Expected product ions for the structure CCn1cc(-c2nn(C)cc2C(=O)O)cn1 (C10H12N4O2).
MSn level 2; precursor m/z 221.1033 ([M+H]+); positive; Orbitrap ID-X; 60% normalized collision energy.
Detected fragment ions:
42.034:404 105.045:140 106.040:176 120.056:376 134.035:224 134.071:318 148.050:583 175.062:999
